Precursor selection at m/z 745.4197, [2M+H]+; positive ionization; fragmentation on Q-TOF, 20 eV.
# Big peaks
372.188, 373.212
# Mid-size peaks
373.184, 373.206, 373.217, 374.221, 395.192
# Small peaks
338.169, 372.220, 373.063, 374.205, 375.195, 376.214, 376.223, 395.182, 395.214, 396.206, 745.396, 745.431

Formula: C21H28N2O4
